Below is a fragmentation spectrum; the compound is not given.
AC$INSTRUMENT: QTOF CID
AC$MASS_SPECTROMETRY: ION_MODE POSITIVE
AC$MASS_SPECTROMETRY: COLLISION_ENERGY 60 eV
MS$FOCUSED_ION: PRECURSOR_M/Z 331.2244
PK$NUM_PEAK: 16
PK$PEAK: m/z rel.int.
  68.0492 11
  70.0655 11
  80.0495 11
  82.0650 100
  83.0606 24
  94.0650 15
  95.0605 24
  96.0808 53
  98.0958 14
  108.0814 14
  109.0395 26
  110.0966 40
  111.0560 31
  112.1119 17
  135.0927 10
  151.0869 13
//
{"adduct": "[M+H]+", "formula": "C17H26N6O", "name": "1-{[(2R,3S)-2-(1-methyl-1H-pyrazol-5-yl)oxolan-3-yl]methyl}-4-[(1H-1,2,3-triazol-1-yl)methyl]piperidine", "smiles": "Cn1nccc1C1OCCC1CN1CCC(Cn2ccnn2)CC1"}
